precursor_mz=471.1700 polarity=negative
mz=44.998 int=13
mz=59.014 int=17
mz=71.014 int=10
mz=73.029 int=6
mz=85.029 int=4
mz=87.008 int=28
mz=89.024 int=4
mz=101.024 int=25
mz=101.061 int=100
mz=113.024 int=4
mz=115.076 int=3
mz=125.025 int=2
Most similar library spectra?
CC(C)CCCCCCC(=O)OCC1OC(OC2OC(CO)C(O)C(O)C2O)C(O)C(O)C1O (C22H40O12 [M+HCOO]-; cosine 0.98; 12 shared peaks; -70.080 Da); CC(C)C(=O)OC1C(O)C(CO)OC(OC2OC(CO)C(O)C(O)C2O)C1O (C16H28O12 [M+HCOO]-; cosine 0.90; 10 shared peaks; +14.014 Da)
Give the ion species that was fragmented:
[M+HCOO]-
Deduce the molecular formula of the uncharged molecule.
C17H30O12
Assign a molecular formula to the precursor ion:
C18H31O14-
What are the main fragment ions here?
101.061 C5H9O2-, 101.024 C4H5O3-, 87.008 C3H3O3-
Instrument:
Orbitrap ID-X
Which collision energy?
NCE 60
